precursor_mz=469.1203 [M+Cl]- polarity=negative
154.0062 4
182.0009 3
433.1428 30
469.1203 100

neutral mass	434.1521
formula	C21H24ClFN4O3
fragments	433.1428 C21H23ClFN4O3-, 154.0062 C7H5ClNO-
neutral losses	ClH (hydrogen chloride) to 433.1428
class	Benzene and substituted derivatives / N-phenylureas
groups	amide; tertiary amine; urea; benzene ring; piperazine; aryl fluoride; aryl chloride
smiles	CC1CN(Cc2ccc(F)cc2)CCN1C(=O)COc1ccc(Cl)cc1NC(N)=O
instrument	Orbitrap ID-X, MSn scans merged into one pseudo-MS2
collision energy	merged NCE 15/20/40/60
